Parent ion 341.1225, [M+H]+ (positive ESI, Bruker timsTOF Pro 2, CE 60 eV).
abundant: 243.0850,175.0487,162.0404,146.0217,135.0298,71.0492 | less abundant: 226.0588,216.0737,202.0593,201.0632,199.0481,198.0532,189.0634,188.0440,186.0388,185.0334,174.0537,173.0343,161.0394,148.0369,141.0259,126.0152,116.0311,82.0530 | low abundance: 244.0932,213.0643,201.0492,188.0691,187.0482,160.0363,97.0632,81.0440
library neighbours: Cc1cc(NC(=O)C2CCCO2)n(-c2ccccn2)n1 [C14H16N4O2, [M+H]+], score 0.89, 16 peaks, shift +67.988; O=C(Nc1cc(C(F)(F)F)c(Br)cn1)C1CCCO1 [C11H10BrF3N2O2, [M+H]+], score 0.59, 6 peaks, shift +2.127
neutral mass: 340.1147
formula: C15H15F3N4O2
fragments: 243.0850 C10H10F3N4+, 226.0588 C10H7F3N3+, 148.0369 C6H5F3N+, 146.0217 C6H3F3N+, 71.0492 C4H7O+
smiles: Cc1cc(NC(=O)C2CCCO2)n(-c2ccc(C(F)(F)F)cn2)n1
